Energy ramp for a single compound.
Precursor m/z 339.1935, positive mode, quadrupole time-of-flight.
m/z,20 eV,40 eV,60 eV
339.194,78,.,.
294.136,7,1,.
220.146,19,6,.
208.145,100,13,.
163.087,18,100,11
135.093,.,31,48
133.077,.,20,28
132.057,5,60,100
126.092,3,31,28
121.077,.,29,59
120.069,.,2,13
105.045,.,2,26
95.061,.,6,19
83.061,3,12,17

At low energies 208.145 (C11H18N3O+) dominates the spectrum; 132.057 (C7H6N3+) does so at high energies.
1. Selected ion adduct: [M+H]+
2. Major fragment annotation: 220.146 C12H18N3O+; 208.145 C11H18N3O+; 163.087 C9H11N2O+; 135.093 C8H11N2+; 133.077 C8H9N2+; 132.057 C7H6N3+; 126.092 C7H12NO+; 121.077 C7H9N2+
3. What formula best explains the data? C18H22N6O
4. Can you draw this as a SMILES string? CCN1C(=O)CCC(CNc2ccnc(C#N)c2)C1c1nccn1C
5. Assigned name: 4-({[(2S,3R)-1-ethyl-2-(1-methyl-1H-imidazol-2-yl)-6-oxopiperidin-3-yl]methyl}amino)pyridine-2-carbonitrile
